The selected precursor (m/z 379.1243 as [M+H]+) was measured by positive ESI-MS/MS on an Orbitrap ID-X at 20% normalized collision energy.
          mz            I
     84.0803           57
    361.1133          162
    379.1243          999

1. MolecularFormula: C17H16F6N2O
2. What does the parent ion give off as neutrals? H2O (water) to 361.1133
3. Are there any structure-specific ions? 84.0803 = tetrahydropyridinium (piperidine type)
4. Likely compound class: Organoheterocyclic compounds > Quinolines and derivatives > 4-quinolinemethanols
5. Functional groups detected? alcohol, secondary amine, benzene ring, pyridine, piperidine, trifluoromethyl
6. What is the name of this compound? mefloquine
7. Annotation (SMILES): OC(c1cc(C(F)(F)F)nc2c(C(F)(F)F)cccc12)C1CCCCN1
